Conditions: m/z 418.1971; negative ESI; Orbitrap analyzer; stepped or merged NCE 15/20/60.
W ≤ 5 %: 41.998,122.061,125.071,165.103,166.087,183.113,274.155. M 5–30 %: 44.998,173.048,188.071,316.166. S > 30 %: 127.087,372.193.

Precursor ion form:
[M+HCOO]-
Best-fit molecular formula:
C20H27N3O4
Can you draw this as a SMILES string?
C(=O)(CC)N1CCCCC1C(=O)NC1CC(=O)N(c2cccc(OC)c2)C1
